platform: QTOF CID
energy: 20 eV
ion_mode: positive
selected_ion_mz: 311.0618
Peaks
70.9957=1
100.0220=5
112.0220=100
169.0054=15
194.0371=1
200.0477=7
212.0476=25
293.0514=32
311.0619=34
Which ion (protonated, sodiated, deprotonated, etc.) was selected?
[M+H]+
Write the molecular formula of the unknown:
C14H15ClN2O2S
Major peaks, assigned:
293.0514 C14H14ClN2OS+, 212.0476 C10H11ClNO2+, 112.0220 C5H6NS+
What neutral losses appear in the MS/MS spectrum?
H2O (water) to 293.0514
Key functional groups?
carboxylic acid; tertiary amine; benzene ring; thiazole; aryl chloride
Which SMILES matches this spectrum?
Cc1ncc(CN(C)Cc2ccc(C(=O)O)c(Cl)c2)s1
